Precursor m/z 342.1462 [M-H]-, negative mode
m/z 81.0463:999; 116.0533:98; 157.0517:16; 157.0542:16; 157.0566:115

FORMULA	C18H21N3O4
FRAGMENTS	81.0463 C4H5N2-
NAME	1-methyl-5-{[(2-phenyloxan-2-yl)methyl]carbamoyl}-1H-pyrazole-4-carboxylic acid
SMILES	Cn1ncc(C(=O)O)c1C(=O)NCC1(c2ccccc2)CCCCO1
INSTRUMENT	Bruker timsTOF Pro 2
COLLISION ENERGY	60 eV
CCS	182.0
